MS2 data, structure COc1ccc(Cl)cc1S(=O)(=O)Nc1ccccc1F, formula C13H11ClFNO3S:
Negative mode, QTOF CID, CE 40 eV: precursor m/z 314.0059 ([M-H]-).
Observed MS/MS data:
110.0418 999 C6H5FN-
109.0335 705
234.0133 581
215.0152 310
89.0281 206
297.9735 92 C12H6ClFNO3S-
141.9828 90
CCS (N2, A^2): 161.7
